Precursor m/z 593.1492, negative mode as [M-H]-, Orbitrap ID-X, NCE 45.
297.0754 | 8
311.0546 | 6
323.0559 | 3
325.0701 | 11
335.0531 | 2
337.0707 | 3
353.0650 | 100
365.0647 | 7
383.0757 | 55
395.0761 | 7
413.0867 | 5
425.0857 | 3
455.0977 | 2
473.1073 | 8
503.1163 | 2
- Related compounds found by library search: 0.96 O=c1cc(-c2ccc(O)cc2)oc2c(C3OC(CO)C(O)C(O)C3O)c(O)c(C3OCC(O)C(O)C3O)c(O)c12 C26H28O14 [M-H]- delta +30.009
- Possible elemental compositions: C22H24F2N10O6S (-0.7 ppm), C19H22F4N10O8 (+1.1 ppm), C27H30O15 (-3.4 ppm), C24H32F6O6S2 (+3.4 ppm), C16H35FN2O18S (-4.2 ppm); 448 CHNOPSFCl formulas within 5 ppm
- Which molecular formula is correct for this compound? C27H30O15
- Name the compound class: Phenylpropanoids and polyketides > Flavonoids > Flavonoid glycosides
- Report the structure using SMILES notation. O=c1cc(-c2ccc(O)cc2)oc2c(C3OC(CO)C(O)C(O)C3O)c(O)c(C3OC(CO)C(O)C(O)C3O)c(O)c12
- Which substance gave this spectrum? Vicenin 2
- Known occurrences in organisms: Passiflora incarnata, Citrus reticulata, among others
